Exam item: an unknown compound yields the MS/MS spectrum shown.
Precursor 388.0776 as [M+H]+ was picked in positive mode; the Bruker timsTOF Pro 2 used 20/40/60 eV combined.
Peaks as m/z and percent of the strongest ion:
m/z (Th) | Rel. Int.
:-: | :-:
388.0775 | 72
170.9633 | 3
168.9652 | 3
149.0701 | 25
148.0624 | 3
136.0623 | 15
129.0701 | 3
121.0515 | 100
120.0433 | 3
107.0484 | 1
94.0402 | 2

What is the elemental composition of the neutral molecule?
C17H18BrN5O
Which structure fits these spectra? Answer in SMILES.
Brc1cccc(C2(CNc3ccc4nncn4n3)CCOCC2)c1
